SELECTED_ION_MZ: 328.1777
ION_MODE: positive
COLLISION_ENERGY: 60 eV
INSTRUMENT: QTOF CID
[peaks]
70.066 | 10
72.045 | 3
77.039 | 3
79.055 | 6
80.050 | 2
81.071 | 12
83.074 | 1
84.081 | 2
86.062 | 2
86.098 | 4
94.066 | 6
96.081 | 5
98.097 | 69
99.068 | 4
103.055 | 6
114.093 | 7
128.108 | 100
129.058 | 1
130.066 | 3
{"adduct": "[M+H]+", "formula": "C17H21N5O2", "fragments": "128.108 C7H14NO+; 114.093 C6H12NO+; 98.097 C6H12N+; 81.071 C6H9+; 70.066 C4H8N+", "diagnostic_ions": "77.039 = phenyl", "name": "1-(2,2-dimethylmorpholin-4-yl)-2-[5-(2-phenylethenyl)-1H-1,2,3,4-tetrazol-1-yl]ethan-1-one", "smiles": "CC1(C)CN(C(=O)Cn2nnnc2C=Cc2ccccc2)CCO1"}
